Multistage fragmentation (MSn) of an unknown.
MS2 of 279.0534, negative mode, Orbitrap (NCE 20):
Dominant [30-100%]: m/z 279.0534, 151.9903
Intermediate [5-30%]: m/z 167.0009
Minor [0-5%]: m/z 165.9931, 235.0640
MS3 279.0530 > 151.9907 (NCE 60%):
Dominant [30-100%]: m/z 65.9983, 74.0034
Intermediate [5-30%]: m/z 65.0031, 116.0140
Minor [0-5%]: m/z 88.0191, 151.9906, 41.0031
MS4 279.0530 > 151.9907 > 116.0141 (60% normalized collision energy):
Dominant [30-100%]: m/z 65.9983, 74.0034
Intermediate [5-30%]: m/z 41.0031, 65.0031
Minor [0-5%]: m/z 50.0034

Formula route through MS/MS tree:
C13H12ClN2O3- -(C6H9NO2)-> C7H3ClNO- -(ClH)-> C7H2NO-
ADDUCT	[M-H]-
FORMULA	C13H13ClN2O3
SMILES	O=C(O)C1CCN(c2noc3ccc(Cl)cc23)CC1
NAME	1-(5-chloro-1,2-benzoxazol-3-yl)piperidine-4-carboxylic acid
